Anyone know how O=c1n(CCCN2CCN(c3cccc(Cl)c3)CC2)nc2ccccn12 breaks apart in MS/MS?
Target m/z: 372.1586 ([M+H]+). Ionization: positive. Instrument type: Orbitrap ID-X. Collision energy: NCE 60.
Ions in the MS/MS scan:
78.0336 3 C5H4N+
93.0444 4
96.0440 30
121.0757 3
133.0758 8 C8H9N2+
148.0503 100 C7H6N3O+
148.0866 24 C8H10N3+
176.0818 25 C9H10N3O+
